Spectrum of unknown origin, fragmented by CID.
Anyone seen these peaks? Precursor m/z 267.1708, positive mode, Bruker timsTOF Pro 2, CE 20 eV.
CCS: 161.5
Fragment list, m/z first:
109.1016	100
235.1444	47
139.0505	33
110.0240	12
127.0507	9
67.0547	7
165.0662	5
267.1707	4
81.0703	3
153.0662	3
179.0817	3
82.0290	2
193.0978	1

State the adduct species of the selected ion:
[M+H]+
Give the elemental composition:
C14H22N2O3
Report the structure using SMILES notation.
CCCC1(COC)CCCN1C(=O)c1cc(C)no1
